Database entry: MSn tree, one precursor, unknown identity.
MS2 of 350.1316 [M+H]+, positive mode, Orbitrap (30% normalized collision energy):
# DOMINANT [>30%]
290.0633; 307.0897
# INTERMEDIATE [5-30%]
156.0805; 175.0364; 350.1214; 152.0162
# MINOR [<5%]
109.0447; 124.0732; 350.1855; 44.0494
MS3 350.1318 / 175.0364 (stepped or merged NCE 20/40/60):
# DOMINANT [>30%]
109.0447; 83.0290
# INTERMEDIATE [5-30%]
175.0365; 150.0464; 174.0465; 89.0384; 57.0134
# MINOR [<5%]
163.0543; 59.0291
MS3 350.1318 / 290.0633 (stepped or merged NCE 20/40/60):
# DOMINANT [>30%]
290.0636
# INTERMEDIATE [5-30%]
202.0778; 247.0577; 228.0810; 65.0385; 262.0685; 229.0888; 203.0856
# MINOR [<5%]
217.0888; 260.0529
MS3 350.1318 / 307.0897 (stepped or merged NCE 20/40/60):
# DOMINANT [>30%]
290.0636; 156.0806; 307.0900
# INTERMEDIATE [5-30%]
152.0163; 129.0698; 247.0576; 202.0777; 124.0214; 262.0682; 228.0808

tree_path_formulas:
C20H20N3OS+, minus C2H8N2 gives C18H12NOS+
C20H20N3OS+, minus C2H5N gives C18H15N2OS+
Elemental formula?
C20H19N3OS
Canonical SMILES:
CN1CCc2c(sc3c2C(=O)NC(c2ccc4ccccc4c2)N3)C1
